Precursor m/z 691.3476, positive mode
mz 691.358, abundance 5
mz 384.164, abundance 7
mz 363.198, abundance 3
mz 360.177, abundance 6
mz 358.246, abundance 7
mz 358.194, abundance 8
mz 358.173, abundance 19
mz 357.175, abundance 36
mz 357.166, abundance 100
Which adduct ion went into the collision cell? [2M+Na]+
Molecular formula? C20H22N4O
Which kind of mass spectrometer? Bruker timsTOF Pro 2
Which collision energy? 20 eV
Collision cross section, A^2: 291.4
